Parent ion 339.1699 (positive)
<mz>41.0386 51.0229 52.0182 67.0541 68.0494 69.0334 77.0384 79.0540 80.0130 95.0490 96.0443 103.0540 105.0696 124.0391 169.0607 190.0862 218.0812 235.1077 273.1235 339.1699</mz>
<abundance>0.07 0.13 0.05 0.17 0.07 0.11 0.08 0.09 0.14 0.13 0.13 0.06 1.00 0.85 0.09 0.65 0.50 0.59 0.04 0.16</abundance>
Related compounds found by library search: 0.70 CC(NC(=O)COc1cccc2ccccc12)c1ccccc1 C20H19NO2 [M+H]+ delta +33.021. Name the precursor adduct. [M+H]+. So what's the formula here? C20H22N2O3. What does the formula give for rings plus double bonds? 11. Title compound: 2-(1,3-dioxo-1,3,3a,4,7,7a-hexahydro-2H-4,7-methanoisoindol-2-yl)-N-(1-phenylethyl)propanamide. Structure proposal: C1(=O)C2C3C=CC(C3)C2C(=O)N1C(C)C(=O)NC(C)c1ccccc1. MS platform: Orbitrap ID-X, MSn scans merged into one pseudo-MS2. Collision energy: merged NCE 15/20/40/60.
